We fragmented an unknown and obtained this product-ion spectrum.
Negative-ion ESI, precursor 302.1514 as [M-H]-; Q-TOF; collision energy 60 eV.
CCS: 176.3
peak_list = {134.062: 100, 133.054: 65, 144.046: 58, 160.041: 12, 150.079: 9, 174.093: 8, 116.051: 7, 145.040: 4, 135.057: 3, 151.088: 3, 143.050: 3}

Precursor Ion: C16H20N3O3-
Fragments: 174.093 C11H12NO-, 160.041 C9H6NO2-, 150.079 C8H10N2O-, 144.046 C9H6NO-, 134.062 C8H8NO-, 133.054 C8H7NO-, 116.051 C8H6N-
Formula: C16H21N3O3
Rdbe: 8
Smiles: C=CCNC(=O)NC(C)c1ccc2c(c1)OC(CC)C(=O)N2
Name: 1-[1-(2-ethyl-3-oxo-3,4-dihydro-2H-1,4-benzoxazin-7-yl)ethyl]-3-(prop-2-en-1-yl)urea
